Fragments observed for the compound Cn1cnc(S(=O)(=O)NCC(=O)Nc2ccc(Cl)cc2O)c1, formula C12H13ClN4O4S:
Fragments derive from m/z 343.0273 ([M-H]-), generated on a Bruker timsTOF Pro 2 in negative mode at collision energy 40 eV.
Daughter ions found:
# 30-100%
81.0469 [C4H5N2-] / 142.0065 [C6H5ClNO-] / 145.0080 [C4H5N2O2S-]
# 5-30%
197.0125 [C8H6ClN2O2-]
# 0-5%
160.0195
